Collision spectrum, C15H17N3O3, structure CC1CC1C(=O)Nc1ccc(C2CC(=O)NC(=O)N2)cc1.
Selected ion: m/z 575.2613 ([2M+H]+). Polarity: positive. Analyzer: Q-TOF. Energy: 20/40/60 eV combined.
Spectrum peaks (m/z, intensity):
[83.048,4] "C5H7O+";[120.080,3] "C8H10N+";[144.042,3];[146.060,10] "C9H8NO+";[158.062,3] "C10H8NO+";[163.088,6] "C9H11N2O+";[172.039,4] "C10H6NO2+";[176.104,3];[203.121,2];[228.101,37] "C14H14NO2+";[229.098,4] "C13H13N2O2+";[288.136,100] "C15H18N3O3+"
CCS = 233.5
